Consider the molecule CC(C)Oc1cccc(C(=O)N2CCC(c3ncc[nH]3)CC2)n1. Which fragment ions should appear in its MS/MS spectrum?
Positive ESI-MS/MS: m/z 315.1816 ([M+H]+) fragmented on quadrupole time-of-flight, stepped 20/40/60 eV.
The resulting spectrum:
{"ms2": [[82.066, 2, "C5H8N+"], [94.030, 26, "C5H4NO+"], [122.024, 9, "C6H4NO2+"], [135.092, 8, "C8H11N2+"], [150.103, 6, "C8H12N3+"], [152.119, 29, "C8H14N3+"], [273.135, 100, "C14H17N4O2+"], [315.182, 30, "C17H23N4O2+"]]}
CCS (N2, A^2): 172.8
